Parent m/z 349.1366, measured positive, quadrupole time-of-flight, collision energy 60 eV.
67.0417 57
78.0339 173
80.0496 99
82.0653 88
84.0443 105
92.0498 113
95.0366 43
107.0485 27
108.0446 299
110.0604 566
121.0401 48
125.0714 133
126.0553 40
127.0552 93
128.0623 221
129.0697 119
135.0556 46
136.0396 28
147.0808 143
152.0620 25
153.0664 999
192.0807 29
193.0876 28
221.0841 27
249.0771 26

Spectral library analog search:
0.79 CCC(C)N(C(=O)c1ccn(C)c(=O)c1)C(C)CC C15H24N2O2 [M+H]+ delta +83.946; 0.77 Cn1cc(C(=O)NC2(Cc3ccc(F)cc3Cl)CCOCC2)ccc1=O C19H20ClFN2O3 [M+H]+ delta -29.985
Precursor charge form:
[M+H]+
What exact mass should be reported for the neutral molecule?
348.1285
Formula:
C18H18F2N2O3
Exam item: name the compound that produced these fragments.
N-[6-(difluoromethoxy)-1,2,3,4-tetrahydronaphthalen-1-yl]-1-methyl-2-oxo-1,2-dihydropyridine-4-carboxamide
Structure, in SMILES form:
Cn1ccc(C(=O)NC2CCCc3cc(OC(F)F)ccc32)cc1=O
